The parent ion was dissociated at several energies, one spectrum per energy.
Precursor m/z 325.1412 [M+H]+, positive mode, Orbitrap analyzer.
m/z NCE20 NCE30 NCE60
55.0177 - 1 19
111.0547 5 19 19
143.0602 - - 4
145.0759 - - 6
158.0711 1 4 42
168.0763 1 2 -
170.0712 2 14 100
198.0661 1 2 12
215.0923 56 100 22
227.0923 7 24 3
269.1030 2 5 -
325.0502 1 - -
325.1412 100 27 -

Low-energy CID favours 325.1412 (C16H17N6O2+), whereas high-energy CID favours 170.0712 (C10H8N3+).
Question: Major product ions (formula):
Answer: 227.0923 C12H11N4O+, 215.0923 C11H11N4O+, 198.0661 C11H8N3O+, 170.0712 C10H8N3+, 158.0711 C9H8N3+, 111.0547 C5H7N2O+, 55.0177 C3H3O+
Question: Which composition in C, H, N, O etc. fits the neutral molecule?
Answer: C16H16N6O2
Question: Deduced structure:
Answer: Cc1noc(CCN2CC(O)=C(c3nc4ccccc4[nH]3)C2=N)n1
